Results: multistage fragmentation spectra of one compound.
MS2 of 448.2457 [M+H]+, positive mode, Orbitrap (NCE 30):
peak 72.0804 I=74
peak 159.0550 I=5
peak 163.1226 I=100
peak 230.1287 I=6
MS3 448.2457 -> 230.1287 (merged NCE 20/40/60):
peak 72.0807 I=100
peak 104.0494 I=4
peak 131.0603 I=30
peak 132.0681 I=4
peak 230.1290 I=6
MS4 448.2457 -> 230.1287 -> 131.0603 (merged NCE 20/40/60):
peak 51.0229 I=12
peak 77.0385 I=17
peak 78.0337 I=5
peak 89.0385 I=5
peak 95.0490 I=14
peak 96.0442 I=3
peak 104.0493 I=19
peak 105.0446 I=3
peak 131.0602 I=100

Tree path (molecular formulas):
C24H30N7O2+ -(C11H14N4O)-> C13H16N3O+ -(C5H9NO)-> C8H7N2+
{"formula": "C24H29N7O2", "smiles": "CCCC(NC(=O)Cc1ccc(-n2cnnn2)cc1)C(=O)Nc1cccc(N2CCCC2)c1"}
